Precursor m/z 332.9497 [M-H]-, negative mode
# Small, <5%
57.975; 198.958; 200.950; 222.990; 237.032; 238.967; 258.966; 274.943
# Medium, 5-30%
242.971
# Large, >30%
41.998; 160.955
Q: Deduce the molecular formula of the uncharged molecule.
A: C11H8Cl2N2O4S
Q: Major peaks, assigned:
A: 242.971 C9H5Cl2N2O2-
Q: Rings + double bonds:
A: 8
Q: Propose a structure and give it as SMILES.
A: O=C(O)CSc1nnc(COc2ccc(Cl)cc2Cl)o1
Q: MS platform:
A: Orbitrap ID-X
Q: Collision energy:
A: NCE 20%
